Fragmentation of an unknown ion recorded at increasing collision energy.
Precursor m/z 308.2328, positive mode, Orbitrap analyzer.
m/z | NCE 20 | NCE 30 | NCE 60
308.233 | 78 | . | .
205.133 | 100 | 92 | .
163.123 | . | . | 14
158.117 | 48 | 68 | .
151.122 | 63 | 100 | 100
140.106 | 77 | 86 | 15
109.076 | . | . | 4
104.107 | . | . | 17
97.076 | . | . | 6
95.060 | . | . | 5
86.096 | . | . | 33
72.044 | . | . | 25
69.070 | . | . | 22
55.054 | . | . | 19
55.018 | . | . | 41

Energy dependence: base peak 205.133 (C12H17N2O+) at low CE -> 151.122 (C9H15N2+) at high CE.
ADDUCT: [M+H]+
FORMULA: C17H29N3O2
SMILES: C=C(C)Cc1c(C)nn(CCC(=O)NC(CO)C(C)C)c1C
